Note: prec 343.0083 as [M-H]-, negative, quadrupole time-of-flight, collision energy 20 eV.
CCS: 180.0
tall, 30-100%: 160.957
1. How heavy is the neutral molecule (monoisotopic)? 344.0153
2. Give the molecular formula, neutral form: C14H14Cl2N2O2S
3. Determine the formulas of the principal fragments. 160.957 C6H3Cl2O-
4. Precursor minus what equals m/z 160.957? C8H10N2OS
5. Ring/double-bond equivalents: 8
6. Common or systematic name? 2-(2,3-dichlorophenoxy)-N-[(2-methyl-1,3-thiazol-4-yl)methyl]propanamide
7. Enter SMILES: Cc1nc(CNC(=O)C(C)Oc2cccc(Cl)c2Cl)cs1
